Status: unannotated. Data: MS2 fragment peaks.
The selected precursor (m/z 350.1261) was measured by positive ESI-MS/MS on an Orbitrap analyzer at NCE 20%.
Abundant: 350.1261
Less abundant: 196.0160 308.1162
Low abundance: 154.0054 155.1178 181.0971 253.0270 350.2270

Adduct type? [M+H]+. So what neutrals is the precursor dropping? C2H2O (ketene) to 308.1162. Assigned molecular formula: C17H20ClN3O3. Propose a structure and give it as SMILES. CC(=O)Nc1ccc(C(=O)N2CCC3(CC2)CNC(=O)C3)cc1Cl.
